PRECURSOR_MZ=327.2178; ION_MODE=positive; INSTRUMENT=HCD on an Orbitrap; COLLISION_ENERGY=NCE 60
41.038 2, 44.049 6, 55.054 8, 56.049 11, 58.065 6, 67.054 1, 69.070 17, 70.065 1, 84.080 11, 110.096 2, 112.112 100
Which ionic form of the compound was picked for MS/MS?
[M+H]+
Formula:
C19H26N4O
Fragment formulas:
112.112 C7H14N+, 84.080 C5H10N+, 69.070 C5H9+, 56.049 C3H6N+, 55.054 C4H7+
What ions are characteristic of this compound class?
84.080 = tetrahydropyridinium (piperidine type)
What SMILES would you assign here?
Cc1cccc(C)c1NC(=O)c1cnn(CCN2CCCCC2)c1
